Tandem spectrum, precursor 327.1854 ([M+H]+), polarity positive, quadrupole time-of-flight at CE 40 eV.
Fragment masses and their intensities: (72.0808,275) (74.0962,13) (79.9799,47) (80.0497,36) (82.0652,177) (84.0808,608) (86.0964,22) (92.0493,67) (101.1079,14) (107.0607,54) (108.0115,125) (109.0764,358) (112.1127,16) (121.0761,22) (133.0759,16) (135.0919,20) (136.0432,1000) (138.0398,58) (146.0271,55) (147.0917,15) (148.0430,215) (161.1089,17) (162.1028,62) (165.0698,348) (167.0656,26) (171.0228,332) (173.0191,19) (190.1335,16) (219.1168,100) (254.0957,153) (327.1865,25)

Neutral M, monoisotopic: 326.1776. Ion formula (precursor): C15H27N4O2S+. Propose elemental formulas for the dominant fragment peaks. 148.0430 C5H10NO2S+; 136.0432 C4H10NO2S+; 109.0764 C6H9N2+; 84.0808 C5H10N+; 72.0808 C4H10N+. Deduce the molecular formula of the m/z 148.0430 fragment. C5H10NO2S+. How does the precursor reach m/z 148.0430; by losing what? C10H17N3. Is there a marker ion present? 84.0808 = tetrahydropyridinium (piperidine type). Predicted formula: C15H26N4O2S. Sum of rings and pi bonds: 5. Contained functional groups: aniline nitrogen; sulfonamide; pyridine; piperidine. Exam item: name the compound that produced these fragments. N,N-diethyl-4-[(6-methylpyridin-2-yl)amino]piperidine-1-sulfonamide. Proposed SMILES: C1CN(S(=O)(=O)N(CC)CC)CCC1Nc1cccc(C)n1.
